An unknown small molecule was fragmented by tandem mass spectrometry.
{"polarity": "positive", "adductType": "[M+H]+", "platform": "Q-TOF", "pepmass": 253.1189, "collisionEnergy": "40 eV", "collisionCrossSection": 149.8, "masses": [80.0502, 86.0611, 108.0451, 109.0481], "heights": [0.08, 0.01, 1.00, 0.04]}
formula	C12H16N2O4
smiles	c1ccc(C(=O)N2CCOCC2CC(=O)O)n1C
